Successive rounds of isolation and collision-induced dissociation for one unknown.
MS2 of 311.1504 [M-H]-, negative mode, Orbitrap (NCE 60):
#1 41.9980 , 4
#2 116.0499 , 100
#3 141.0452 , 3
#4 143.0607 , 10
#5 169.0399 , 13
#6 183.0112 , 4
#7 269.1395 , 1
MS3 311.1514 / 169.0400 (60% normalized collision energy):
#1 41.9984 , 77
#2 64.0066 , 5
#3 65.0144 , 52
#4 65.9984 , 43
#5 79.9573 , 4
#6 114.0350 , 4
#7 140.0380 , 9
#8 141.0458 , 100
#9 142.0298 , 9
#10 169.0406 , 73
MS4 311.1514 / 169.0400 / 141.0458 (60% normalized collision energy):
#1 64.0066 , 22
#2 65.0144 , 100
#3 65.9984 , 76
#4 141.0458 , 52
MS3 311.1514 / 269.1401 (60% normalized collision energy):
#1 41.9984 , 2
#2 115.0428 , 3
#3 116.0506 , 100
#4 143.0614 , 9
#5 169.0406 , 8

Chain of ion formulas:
C17H19N4O2-, minus C7H14N2O gives C10H5N2O-, minus CO gives C9H5N2-
C17H19N4O2-, minus C2H2O gives C15H17N4O-
1. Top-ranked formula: C17H20N4O2
2. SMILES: CC(=O)N1CCC(NC(=O)c2ccccc2-c2cn[nH]c2)CC1
